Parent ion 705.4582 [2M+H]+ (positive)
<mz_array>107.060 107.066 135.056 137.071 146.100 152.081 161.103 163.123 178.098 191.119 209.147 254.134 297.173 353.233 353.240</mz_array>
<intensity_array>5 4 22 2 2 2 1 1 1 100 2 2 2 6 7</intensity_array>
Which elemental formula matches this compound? C21H28N4O
SMILES: CCC(C)n1ncc(C(=O)N2CCN(C)c3ccccc3C2)c1C1CC1
Instrument: Bruker timsTOF Pro 2
Which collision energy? 60 eV
Collision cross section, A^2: 265.0
